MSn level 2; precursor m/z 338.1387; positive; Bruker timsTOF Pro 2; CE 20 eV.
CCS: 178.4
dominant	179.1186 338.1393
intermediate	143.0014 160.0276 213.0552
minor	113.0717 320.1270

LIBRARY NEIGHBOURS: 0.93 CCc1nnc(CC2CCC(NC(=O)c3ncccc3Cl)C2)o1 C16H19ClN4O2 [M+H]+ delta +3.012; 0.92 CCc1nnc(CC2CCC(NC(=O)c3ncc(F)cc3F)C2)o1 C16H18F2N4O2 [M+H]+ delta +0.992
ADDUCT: [M+H]+
FORMULA: C15H20ClN5O2
GROUPS: amide; pyrazole; aryl chloride
SMILES: CCc1nnc(CC2CCC(NC(=O)c3nn(C)cc3Cl)C2)o1
